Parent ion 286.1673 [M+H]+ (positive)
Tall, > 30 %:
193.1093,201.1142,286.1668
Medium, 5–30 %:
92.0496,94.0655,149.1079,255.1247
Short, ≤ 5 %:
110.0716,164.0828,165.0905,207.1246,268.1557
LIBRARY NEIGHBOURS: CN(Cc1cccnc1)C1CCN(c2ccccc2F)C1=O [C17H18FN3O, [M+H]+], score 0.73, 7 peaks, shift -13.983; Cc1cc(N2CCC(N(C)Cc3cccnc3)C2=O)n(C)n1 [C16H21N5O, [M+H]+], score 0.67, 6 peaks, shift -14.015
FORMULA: C15H19N5O
FRAGMENTS: 255.1247 C14H15N4O+, 193.1093 C9H13N4O+, 165.0905 C8H11N3O+, 164.0828 C8H10N3O+, 149.1079 C9H13N2+, 110.0716 C5H8N3+, 94.0655 C6H8N+, 92.0496 C6H6N+
GROUPS: lactam; tertiary amine; pyridine; pyrazole
SMILES: CN(Cc1cccnc1)C1CCN(c2cnn(C)c2)C1=O
INSTRUMENT: Bruker timsTOF Pro 2
COLLISION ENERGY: 20 eV
